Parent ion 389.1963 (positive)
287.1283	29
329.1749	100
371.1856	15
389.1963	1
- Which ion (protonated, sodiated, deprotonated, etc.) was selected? [M+H]+
- So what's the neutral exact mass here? 388.1886
- Which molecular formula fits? C22H28O6
- Interpreted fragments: 371.1856 C22H27O5+; 329.1749 C20H25O4+; 287.1283 C17H19O4+
- Which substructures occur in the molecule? carboxylic acid, ketone, phenol, benzene ring
- Any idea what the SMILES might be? Oc1c2c(c3c(c1C(CCC)CC(=O)O)OC(C)(C)C=C3)OC(C)C(C)C2=O
- Exam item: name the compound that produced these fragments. Calolongic acid
- Instrument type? Orbitrap ID-X
- Energy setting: 30% (normalized)
